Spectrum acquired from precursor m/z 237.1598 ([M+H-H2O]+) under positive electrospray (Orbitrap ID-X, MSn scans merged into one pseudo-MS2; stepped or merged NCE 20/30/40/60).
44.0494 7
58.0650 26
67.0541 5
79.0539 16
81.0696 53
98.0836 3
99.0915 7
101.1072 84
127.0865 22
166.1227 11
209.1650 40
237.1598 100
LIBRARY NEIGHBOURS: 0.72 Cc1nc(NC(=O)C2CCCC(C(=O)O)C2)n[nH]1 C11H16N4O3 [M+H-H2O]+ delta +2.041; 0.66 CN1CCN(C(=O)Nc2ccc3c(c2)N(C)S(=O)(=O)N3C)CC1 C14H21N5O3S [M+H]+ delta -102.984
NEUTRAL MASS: 254.1630
FORMULA: C13H22N2O3
SMILES: CN1CCN(C(=O)CC2(C(=O)O)CCCC2)CC1
